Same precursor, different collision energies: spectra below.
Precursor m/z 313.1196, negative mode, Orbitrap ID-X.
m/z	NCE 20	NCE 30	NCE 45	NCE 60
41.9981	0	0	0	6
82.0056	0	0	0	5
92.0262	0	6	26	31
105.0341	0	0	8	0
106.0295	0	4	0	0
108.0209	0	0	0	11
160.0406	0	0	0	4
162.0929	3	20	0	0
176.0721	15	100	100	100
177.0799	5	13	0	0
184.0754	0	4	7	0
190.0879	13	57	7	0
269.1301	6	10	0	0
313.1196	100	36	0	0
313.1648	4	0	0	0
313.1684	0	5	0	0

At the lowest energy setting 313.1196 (C17H17N2O4-) is the base peak; at the highest, 176.0721 (C10H10NO2-) is.
Adduct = [M-H]-
Fragments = 190.0879 C11H12NO2-, 177.0799 C10H11NO2-, 176.0721 C10H10NO2-, 162.0929 C10H12NO-, 92.0262 C6H4O-
Formula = C17H18N2O4
Smiles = CC(C)(NC(=O)c1cccc(OCc2cccnc2)c1)C(=O)O
